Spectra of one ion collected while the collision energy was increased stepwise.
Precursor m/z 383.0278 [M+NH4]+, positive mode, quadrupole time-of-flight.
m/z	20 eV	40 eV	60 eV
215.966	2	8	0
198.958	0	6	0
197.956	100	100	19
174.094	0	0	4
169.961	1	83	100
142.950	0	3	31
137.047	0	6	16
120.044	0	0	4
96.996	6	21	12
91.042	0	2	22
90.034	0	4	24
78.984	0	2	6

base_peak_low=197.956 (C7H5BrNO+); base_peak_high=169.961 (C6H5BrN+)
Fragments: 197.956 C7H5BrNO+, 169.961 C6H5BrN+, 91.042 C6H5N+, 90.034 C6H4N+
Formula: C12H16BrNO5S
Name: 3-bromo-5-(2-methoxybutanesulfonamido)benzoic acid
Smiles: CCC(CS(=O)(=O)Nc1cc(Br)cc(C(=O)O)c1)OC
